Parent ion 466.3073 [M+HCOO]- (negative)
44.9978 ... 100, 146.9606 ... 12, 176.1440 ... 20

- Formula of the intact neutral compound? C27H39N3O
- Precursor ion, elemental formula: C28H40N3O3-
- Title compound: Nevanimibe
- Deduced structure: CC(C)c1cccc(C(C)C)c1NC(=O)NCC1(c2ccc(N(C)C)cc2)CCCC1
- Which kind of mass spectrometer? Orbitrap ID-X
- Collision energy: 60% (normalized)
